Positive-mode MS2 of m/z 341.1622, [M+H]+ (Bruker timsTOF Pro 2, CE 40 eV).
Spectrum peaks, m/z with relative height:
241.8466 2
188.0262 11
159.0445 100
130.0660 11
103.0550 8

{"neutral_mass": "340.1535", "formula": "C18H20N4O3", "fragments": "159.0445 C10H7O2+; 130.0660 C9H8N+; 103.0550 C8H7+", "smiles": "Cc1ccc2oc(C(=O)N3CCC(O)(Cn4ccnn4)CC3)cc2c1"}
